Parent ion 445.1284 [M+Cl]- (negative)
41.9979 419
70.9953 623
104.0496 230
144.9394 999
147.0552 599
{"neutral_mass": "410.1590", "candidate_formulas": "C21H22N4O5 (-0.1 ppm), C15H23N8O4P (+2.5 ppm), C16H31ClF3O4P (-2.6 ppm); 73 CHNOPSFCl formulas within 5 ppm", "formula": "C21H22N4O5", "fragments": "41.9979 CNO-", "class": "Organic acids and derivatives > Carboxylic acids and derivatives > Amino acids, peptides, and analogues", "smiles": "O=C(CCCNC(=O)N1CC(=O)Nc2ccccc21)NCc1ccc2c(c1)OCO2", "instrument": "Orbitrap ID-X", "collision_energy": "60% (normalized)"}
